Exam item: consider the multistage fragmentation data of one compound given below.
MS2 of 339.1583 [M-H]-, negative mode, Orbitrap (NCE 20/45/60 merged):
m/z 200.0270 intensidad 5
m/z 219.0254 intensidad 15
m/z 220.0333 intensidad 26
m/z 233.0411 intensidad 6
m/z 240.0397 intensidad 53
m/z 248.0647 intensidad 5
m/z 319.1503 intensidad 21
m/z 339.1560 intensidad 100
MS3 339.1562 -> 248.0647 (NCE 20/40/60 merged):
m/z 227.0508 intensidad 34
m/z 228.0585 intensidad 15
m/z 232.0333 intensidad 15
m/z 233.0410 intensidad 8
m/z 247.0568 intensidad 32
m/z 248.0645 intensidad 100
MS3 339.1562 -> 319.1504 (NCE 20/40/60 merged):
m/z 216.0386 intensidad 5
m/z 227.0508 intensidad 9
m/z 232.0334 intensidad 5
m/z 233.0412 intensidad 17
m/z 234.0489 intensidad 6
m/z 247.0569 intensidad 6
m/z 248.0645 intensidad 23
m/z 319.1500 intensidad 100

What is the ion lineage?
C19H22F3O2- -(FH)-> C19H21F2O2-
Neutral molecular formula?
C19H23F3O2
In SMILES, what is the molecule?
CCCCCCCCC=C1C=C(C(F)(F)F)c2cc(O)c(O)cc21
Substance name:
(E/Z)-E64FC26
